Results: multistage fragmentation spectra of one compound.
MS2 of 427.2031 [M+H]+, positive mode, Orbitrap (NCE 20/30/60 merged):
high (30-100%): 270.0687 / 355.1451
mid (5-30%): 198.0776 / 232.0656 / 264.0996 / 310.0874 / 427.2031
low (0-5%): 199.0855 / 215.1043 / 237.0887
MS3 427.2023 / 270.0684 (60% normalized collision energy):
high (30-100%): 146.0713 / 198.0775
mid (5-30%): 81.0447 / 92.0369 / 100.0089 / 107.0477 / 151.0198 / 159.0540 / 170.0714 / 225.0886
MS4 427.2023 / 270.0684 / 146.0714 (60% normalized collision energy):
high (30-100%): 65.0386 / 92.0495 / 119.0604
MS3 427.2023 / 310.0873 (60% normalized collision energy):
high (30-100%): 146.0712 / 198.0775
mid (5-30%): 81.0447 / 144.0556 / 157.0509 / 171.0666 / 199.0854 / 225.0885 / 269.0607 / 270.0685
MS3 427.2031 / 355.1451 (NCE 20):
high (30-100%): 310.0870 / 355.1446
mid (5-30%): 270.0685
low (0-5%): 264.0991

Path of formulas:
C20H27N8OS+, minus C6H15NO gives C14H12N7S+
C20H27N8OS+, minus C4H8O gives C16H19N8S+
formula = C20H26N8OS
class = Organoheterocyclic compounds > Imidazopyrazines
smiles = CCN(Cc1cc(Nc2nc(C)cn3c(-c4cn[nH]c4)cnc23)sn1)C(C)(C)CO
